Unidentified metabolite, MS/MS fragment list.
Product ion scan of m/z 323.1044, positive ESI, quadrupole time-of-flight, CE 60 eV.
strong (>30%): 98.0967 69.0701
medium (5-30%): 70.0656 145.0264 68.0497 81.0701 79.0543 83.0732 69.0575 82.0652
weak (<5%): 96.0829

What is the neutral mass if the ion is [M+H]+? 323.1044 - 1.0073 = 322.0971 Da.
Of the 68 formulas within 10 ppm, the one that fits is C13H17F3N2O2S (+2.6 ppm, RDBE 5).
The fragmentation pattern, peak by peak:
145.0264 C7H4F3+, loss of C6H14N2O2S
98.0967 C6H12N+, loss of C7H6F3NO2S
83.0732 C5H9N+, loss of C8H9F3NO2S
81.0701 C6H9+, loss of C7H9F3N2O2S
79.0543 C6H7+, loss of C7H11F3N2O2S
70.0656 C4H8N+, loss of C9H10F3NO2S
69.0701 C5H9+, loss of C8H9F3N2O2S
69.0575 C4H7N+, loss of C9H11F3NO2S
68.0497 C4H6N+, loss of C9H12F3NO2S
Substructure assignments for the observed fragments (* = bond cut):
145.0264 *c1ccccc1C(F)(F)F
98.0967 *C1CNCCC1C
83.0732 *C1CCNCC1*
79.0543 *c1ccccc1*
Matched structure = N-(4-methylpiperidin-3-yl)-2-(trifluoromethyl)benzene-1-sulfonamide, C13H17F3N2O2S, CC1CCNCC1NS(=O)(=O)c1ccccc1C(F)(F)F
